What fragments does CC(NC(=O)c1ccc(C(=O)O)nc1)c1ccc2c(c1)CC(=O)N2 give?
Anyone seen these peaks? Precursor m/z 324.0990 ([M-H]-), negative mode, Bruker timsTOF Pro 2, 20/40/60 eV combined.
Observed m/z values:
| Mass | Relative (%) |
| --- | --- |
| 78.0352 | 3 |
| 132.0453 | 6 |
| 157.0530 | 3 |
| 158.0613 | 28 |
| 280.1100 | 100 |
| 324.1004 | 8 |
Ion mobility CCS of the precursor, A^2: 182.1
